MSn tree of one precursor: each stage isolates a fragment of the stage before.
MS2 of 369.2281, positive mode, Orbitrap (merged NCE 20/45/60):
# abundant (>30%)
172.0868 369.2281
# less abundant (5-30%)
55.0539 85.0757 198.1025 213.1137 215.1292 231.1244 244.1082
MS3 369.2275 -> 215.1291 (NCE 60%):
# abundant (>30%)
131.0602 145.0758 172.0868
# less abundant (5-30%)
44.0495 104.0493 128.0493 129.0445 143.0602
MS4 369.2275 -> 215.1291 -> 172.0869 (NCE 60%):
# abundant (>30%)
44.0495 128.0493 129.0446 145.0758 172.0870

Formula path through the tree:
C21H29N4O2+ -(C9H14O2)-> C12H15N4+ -(C2H5N)-> C10H10N3+
- Determine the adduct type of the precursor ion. [M+H]+
- Composition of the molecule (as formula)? C21H28N4O2
- Propose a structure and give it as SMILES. CCOC(=O)c1nc(N2CCN(C3CCCCC3)CC2)c2ccccc2n1
